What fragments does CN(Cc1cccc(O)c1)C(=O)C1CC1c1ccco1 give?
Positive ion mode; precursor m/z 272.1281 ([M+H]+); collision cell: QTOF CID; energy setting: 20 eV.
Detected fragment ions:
77.040 (3) C6H5+, 79.056 (2) C6H7+, 107.050 (100) C7H7O+, 135.045 (30) C8H7O2+, 138.092 (4) C8H12NO+,
145.066 (2) C10H9O+, 147.045 (2) C9H7O2+, 148.077 (3) C9H10NO+, 164.072 (2) C9H10NO2+, 165.079 (8) C9H11NO2+,
173.061 (4) C11H9O2+, 272.129 (61) C16H18NO3+
CCS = 164.1
